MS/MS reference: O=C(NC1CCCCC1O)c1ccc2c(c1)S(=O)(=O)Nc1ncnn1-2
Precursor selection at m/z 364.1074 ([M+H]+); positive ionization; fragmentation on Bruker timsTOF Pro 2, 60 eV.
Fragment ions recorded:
130.040, 999 / 249.008, 229 C9H5N4O3S+ / 157.052, 119 C8H5N4+ / 110.006, 76 C5H4NS+ / 103.029, 62 / 102.034, 50 C7H4N+ / 76.018, 42 / 138.002, 37 C6H4NOS+
94.996, 37 C5H3S+ / 75.023, 35 C6H3+ / 98.096, 34 C6H12N+
